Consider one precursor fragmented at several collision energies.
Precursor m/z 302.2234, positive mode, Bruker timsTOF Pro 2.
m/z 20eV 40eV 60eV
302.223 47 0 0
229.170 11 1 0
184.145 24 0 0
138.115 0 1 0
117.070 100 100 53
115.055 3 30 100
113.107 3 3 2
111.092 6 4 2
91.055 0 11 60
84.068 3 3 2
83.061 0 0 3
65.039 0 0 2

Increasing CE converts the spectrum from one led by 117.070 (C9H9+) to one led by 115.055 (C9H7+).
Q: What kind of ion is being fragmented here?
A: [M+H]+
Q: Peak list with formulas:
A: 229.170 C15H21N2+, 184.145 C9H18N3O+, 117.070 C9H9+, 115.055 C9H7+, 91.055 C7H7+
Q: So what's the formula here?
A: C18H27N3O
Q: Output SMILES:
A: CCNC(=O)C(C)N1CCN(CC=Cc2ccccc2)CC1
